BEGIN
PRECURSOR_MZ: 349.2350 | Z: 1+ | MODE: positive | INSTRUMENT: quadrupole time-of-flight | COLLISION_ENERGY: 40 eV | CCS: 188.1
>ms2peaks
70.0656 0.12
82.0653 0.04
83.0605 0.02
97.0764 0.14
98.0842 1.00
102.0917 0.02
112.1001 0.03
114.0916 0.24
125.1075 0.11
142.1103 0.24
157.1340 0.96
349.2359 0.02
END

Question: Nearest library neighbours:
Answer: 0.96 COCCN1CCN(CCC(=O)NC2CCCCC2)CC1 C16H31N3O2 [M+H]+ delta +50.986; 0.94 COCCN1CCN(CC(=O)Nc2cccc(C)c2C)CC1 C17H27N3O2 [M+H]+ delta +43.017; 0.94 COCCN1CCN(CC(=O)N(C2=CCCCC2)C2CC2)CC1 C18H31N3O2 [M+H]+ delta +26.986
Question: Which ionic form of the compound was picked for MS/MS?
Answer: [M+H]+
Question: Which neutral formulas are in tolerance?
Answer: C17H28N6O2 (+1.0 ppm), C12H29ClN10 (+3.5 ppm), C22H30F2O (+3.6 ppm), C15H27F3N6 (+8.0 ppm); 22 CHNOPSFCl formulas within 10 ppm
Question: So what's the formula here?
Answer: C17H28N6O2
Question: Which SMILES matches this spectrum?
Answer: COCCN1CCN(CC(=O)N2CCN(c3cnccn3)CC2)CC1
Question: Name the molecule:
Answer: 2-[4-(2-methoxyethyl)piperazin-1-yl]-1-[4-(pyrazin-2-yl)piperazin-1-yl]ethan-1-one
